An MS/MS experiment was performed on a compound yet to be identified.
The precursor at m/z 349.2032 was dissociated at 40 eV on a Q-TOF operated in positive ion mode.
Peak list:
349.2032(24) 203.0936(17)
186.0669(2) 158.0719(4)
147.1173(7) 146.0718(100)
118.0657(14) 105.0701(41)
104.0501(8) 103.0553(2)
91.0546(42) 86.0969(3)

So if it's [M+H]+, the molecule itself is 349.2032 - 1.0073 = 348.1959 Da.
Considering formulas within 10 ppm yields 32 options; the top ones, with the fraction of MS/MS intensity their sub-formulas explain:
C18H25FN4O2 -0.7 ppm, 100%
C21H24N4O +2.6 ppm, 99%
C18H28N4OS -7.1 ppm, 99%
Rather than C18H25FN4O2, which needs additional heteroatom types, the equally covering C21H24N4O is selected (+2.6 ppm, RDBE 12).
Proposed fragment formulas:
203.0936 C10H11N4O+, loss of C11H14
158.0719 C9H8N3+, loss of C12H17NO
147.1173 C11H15+, loss of C10H10N4O
146.0718 C8H8N3+, loss of C13H17NO
118.0657 C8H8N+, loss of C13H17N3O
104.0501 C7H6N+, loss of C14H19N3O
91.0546 C7H7+, loss of C14H18N4O; benzyl/tropylium
The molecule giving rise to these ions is c1ccccc1-c1ncn(CC(=O)NC(c2ccccc2)C(C)(C)C)n1 (C21H24N4O).
Because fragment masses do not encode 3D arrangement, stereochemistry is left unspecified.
